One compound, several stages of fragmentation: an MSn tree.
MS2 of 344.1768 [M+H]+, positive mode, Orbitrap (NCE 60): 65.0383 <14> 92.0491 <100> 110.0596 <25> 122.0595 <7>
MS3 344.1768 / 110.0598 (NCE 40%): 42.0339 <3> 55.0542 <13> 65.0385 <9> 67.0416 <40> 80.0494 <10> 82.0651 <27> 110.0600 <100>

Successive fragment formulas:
C19H23FN3O2+, minus C13H15FN2O gives C6H8NO+
Proposed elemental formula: C19H22FN3O2. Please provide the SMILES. O=C(c1ncc(C)cc1OC)N1CCN(c2cccc(F)c2)CC1C.
